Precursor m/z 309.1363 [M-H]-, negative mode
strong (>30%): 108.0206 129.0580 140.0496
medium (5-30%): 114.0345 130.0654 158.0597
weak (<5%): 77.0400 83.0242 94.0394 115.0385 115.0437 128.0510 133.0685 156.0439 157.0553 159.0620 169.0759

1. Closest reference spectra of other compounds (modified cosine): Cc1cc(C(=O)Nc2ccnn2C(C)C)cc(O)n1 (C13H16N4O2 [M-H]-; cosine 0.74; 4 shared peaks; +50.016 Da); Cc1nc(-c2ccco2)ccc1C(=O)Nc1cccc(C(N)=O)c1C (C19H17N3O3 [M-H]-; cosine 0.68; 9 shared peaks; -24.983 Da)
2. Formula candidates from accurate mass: C14H19FN4O3 (-1.7 ppm), C17H18N4O2 (+1.9 ppm), C9H23ClN8S (-6.2 ppm), C14H28ClO3P (-9.3 ppm); 33 CHNOPSFCl formulas within 10 ppm
3. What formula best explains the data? C17H18N4O2
4. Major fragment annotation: 158.0597 C10H8NO-, 140.0496 C10H6N-, 130.0654 C9H8N-, 129.0580 C9H7N-, 114.0345 C8H4N-, 108.0206 C4H2N3O-
5. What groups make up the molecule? amide; pyridine; furan; pyrazole
6. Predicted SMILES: n1ccc(NC(=O)c2ccc(-c3ccco3)nc2C)n1C(C)C
7. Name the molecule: 6-(furan-2-yl)-2-methyl-N-[1-(propan-2-yl)-1H-pyrazol-5-yl]pyridine-3-carboxamide
8. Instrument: Bruker timsTOF Pro 2
9. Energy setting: 60 eV
10. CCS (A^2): 180.2
